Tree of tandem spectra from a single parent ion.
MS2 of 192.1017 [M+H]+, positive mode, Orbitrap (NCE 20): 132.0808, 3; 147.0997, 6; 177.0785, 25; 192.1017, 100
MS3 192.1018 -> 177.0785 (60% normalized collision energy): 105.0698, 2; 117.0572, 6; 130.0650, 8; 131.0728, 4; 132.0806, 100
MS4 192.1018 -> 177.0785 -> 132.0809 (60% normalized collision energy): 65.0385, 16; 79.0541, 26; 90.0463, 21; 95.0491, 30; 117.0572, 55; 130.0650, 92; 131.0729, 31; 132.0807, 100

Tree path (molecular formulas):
C11H14NO2+ -(CH3)-> C10H11NO2+ -(CHO2)-> C9H10N+
Which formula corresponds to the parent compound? C11H13NO2
Which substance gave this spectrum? 2-(1-methyl-2,3-dihydro-1H-indol-5-yl)acetic acid
2D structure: CN1CCc2cc(CC(=O)O)ccc21
